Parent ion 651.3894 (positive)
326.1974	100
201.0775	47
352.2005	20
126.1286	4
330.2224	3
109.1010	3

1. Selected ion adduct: [2M+H]+
2. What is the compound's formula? C18H23N5O
3. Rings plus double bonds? 10
4. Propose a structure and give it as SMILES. C1CC1C(CNC(=O)NCc1cccc(-n2cncn2)c1)C1CC1
5. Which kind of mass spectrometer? Bruker timsTOF Pro 2
6. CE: 20/40/60 eV combined
7. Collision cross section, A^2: 253.8
